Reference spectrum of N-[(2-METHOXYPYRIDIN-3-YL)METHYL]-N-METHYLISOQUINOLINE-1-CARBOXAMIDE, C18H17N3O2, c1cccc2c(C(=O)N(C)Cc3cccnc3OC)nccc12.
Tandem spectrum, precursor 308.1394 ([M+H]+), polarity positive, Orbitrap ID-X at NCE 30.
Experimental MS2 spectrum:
mass=149.0595, height=3
mass=122.0597, height=100 C7H8NO+
mass=110.0597, height=28 C6H8NO+
mass=94.0648, height=8 C6H8N+
